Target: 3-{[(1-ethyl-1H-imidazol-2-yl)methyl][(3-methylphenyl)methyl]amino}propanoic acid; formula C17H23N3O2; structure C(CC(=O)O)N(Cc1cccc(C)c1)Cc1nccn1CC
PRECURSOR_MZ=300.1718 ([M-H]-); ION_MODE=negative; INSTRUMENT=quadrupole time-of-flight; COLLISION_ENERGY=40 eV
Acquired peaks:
Minor: 80.0386 [C4H4N2-]; 95.0614 [C5H7N2-]; 108.0566; 198.1026 [C12H12N3-]
Moderate: 67.0305 [C3H3N2-]; 81.0464 [C4H5N2-]
Major: 200.1201 [C12H14N3-]
Collision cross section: 173.2
